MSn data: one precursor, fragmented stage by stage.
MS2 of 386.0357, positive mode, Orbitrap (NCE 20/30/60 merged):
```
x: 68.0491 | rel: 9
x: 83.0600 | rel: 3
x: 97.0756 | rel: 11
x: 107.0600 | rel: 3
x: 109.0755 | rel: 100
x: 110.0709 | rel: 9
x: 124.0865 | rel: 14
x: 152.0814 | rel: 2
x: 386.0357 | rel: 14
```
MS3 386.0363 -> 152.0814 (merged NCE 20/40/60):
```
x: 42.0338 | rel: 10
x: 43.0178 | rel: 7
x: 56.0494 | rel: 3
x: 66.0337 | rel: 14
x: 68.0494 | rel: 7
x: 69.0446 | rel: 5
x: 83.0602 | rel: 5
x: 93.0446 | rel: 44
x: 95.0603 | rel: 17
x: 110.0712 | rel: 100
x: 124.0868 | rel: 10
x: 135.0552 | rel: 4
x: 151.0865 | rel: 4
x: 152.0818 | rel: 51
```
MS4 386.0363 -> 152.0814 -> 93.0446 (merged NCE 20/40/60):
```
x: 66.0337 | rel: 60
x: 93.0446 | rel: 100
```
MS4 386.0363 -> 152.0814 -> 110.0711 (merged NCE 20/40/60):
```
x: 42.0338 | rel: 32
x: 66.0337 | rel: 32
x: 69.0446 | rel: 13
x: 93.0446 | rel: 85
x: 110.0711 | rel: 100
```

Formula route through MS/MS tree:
C14H17IN3O2+ -(C7H7IO)-> C7H10N3O+ -(C2H5NO)-> C5H5N2+
C14H17IN3O2+ -(C7H7IO)-> C7H10N3O+ -(C2H2O)-> C5H8N3+
{"adduct": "[M+H]+", "formula": "C14H16IN3O2", "smiles": "Cc1nn(C)cc1CNC(=O)COc1ccc(I)cc1"}
